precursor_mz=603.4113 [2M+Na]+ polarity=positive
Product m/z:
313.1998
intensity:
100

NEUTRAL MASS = 290.2107
FORMULA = C16H26N4O
INSTRUMENT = Bruker timsTOF Pro 2
COLLISION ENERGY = 20 eV
CCS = 249.7
